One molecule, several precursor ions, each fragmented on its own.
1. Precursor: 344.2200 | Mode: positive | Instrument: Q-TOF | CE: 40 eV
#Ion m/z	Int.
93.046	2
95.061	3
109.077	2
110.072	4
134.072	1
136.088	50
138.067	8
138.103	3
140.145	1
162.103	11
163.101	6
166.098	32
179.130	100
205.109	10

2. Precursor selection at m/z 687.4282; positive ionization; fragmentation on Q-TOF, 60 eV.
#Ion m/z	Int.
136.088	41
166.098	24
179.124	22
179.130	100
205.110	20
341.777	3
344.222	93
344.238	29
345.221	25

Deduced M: 343.2127 from 344.2200 as [M+H]+, 343.2105 from 687.4282 as [2M+H]+.
- Molecular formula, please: C17H25N7O
- Annotated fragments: from the [2M+H]+ precursor, 344.222 C17H26N7O+, 205.110 C10H13N4O+, 179.130 C9H15N4+, 166.098 C8H12N3O+, 136.088 C7H10N3+
- Which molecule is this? N-(1-ethyl-3,5-dimethyl-1H-pyrazol-4-yl)-4-(2-methylpyrimidin-4-yl)piperazine-1-carboxamide
- SMILES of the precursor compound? CCn1nc(C)c(NC(=O)N2CCN(c3ccnc(C)n3)CC2)c1C
